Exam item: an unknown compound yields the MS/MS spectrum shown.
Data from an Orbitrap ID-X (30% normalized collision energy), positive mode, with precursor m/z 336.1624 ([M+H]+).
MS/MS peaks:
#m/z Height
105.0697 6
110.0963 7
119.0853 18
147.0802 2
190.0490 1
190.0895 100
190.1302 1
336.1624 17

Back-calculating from [M+H]+, 336.1624 - 1.0073 yields a neutral mass of 335.1551 Da.
18 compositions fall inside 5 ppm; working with C18H25NO3S (-1.2 ppm; RDBE 7).
Annotated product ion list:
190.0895 C8H16NO2S+, loss of C10H10O
119.0853 C9H11+, loss of C9H15NO3S
110.0963 C7H12N+, loss of C11H14O3S
105.0697 C8H9+, loss of C10H17NO3S
Give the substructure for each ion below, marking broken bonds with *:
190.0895 *N1C2CCC1CC(S(C)(=O)=O)C2
119.0853 *CCc1ccccc1C
110.0963 *C1CC2CCC(C1)N2*
105.0697 *Cc1ccccc1C
Annotation: Cc1ccccc1CCC(=O)N1C2CCC1CC(S(C)(=O)=O)C2, C18H25NO3S
